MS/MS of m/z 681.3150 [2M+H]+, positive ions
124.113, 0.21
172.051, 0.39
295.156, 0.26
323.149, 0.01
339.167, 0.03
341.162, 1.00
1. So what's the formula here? C18H20N4O3
2. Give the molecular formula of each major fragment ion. 341.162 C18H21N4O3+, 295.156 C17H19N4O+, 172.051 C9H6N3O+, 124.113 C8H14N+
3. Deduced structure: O=C(O)C1CC2CCCCC2N1C(=O)c1ccc(-n2cncn2)cc1
4. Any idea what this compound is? 1-[4-(1H-1,2,4-triazol-1-yl)benzoyl]-octahydro-1H-indole-2-carboxylic acid
5. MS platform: Bruker timsTOF Pro 2
6. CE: 40 eV
7. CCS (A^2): 260.4
